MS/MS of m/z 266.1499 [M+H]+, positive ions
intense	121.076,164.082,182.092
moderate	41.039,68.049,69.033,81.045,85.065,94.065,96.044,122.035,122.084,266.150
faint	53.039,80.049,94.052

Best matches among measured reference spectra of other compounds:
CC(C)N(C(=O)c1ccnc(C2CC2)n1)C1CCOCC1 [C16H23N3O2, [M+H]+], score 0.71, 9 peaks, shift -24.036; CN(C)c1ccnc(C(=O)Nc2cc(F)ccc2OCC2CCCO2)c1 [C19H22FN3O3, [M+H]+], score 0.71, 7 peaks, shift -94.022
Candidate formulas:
C13H19N3O3 (-0.1 ppm), C11H21F2N3S (+0.7 ppm), C8H20ClN7O (+3.2 ppm), C7H20N7O2P (+3.8 ppm); 5 CHNOPSFCl formulas within 5 ppm
Suggest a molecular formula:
C13H19N3O3
2D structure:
O=C(NOC1CCCCO1)C1CCCn2nccc21
Which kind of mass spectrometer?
Orbitrap ID-X, MSn scans merged into one pseudo-MS2
Energy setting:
merged NCE 20/30/40/60
